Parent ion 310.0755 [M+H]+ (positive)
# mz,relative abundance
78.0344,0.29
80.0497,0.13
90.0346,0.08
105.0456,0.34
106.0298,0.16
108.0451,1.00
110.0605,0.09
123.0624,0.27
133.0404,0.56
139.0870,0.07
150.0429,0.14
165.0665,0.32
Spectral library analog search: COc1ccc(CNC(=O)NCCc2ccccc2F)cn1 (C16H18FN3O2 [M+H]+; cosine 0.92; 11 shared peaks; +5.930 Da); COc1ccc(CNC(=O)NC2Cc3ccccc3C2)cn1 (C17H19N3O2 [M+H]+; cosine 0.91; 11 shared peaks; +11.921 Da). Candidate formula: C14H13ClFN3O2. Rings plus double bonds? 9. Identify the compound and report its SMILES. COc1ccc(CNC(=O)Nc2ccc(F)cc2Cl)cn1. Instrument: Bruker timsTOF Pro 2. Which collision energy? 60 eV. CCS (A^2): 171.3.
